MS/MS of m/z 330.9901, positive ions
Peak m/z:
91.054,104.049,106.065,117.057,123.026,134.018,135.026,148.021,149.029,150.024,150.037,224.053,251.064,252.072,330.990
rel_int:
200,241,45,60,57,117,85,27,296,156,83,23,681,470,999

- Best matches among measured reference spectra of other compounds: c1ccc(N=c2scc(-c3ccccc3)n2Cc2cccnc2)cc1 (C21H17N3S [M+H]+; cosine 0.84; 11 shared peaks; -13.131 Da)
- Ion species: [M+H]+
- Which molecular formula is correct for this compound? C15H11BrN2S
- Label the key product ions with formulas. 252.072 C15H12N2S+, 251.064 C15H11N2S+
- Double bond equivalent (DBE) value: 11
- What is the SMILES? Brc1ccc(Nc2nc(-c3ccccc3)cs2)cc1
- Which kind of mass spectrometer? Orbitrap ID-X
- Collision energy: stepped or merged NCE 20/45/60
